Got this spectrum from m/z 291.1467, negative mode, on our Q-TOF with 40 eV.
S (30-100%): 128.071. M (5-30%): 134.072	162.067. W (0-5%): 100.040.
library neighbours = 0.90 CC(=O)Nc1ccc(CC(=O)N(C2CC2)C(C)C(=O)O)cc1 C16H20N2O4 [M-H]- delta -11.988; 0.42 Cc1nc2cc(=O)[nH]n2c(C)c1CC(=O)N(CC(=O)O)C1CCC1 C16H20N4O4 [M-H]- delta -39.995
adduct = [M-H]-
neutral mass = 292.1535
candidate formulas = C14H20N4O3 (+1.5 ppm), C11H21FN4O4 (-2.4 ppm), C8H21N8O2P (+5.0 ppm), C9H20F4N4O2 (+5.9 ppm), C12H19F3N4O (+9.9 ppm); 14 CHNOPSFCl formulas within 10 ppm
formula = C14H20N4O3
name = rac-(2R,5R)-1-[2-(3-cyclopropyl-1-methyl-1H-1,2,4-triazol-5-yl)acetyl]-5-methylpyrrolidine-2-carboxylic acid
smiles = CC1CCC(C(=O)O)N1C(=O)Cc1nc(C2CC2)nn1C
